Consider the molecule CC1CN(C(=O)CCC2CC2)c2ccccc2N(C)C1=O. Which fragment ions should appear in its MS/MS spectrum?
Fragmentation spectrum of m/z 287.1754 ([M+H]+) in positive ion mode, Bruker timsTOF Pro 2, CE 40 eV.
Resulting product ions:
69.0701 : 7 "C5H9+"; 119.0613 : 10 "C7H7N2+"; 120.0688 : 18 "C7H8N2+"; 133.0767 : 10 "C8H9N2+"; 135.0924 : 100 "C8H11N2+"; 161.0715 : 12 "C9H9N2O+"; 173.1080 : 20 "C11H13N2+"; 191.1186 : 12 "C11H15N2O+"
CCS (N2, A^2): 164.8
